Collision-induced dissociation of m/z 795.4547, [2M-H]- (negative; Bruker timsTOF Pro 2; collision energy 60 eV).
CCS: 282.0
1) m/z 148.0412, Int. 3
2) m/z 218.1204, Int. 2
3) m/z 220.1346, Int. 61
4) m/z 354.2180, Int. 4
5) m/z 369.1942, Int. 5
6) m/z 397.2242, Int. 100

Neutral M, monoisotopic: 398.2318. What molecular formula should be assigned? C22H30N4O3. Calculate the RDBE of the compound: 10. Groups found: phenol; alcohol; urea; benzene ring; pyrazole. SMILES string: Cn1nc(C2CCC2)cc1NC(=O)N(Cc1cccc(O)c1)C1CCC(O)CC1.
